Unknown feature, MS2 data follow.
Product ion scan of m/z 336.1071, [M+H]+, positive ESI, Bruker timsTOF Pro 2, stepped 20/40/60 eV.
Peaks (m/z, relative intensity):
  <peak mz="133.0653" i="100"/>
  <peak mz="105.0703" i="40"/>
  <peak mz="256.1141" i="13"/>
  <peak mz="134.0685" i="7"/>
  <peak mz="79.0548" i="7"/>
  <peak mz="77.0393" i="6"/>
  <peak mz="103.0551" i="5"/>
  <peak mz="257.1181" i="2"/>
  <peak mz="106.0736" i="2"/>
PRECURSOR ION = C17H19FNO3S+
FRAGMENTS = 256.1141 C16H15FNO+, 133.0653 C9H9O+, 105.0703 C8H9+
FORMULA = C17H18FNO3S
RDBE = 9
GROUPS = amide, benzene ring, aryl fluoride
SMILES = c1cc(C)c(C)c(C(=O)Nc2ccc(CS(C)(=O)=O)c(F)c2)c1
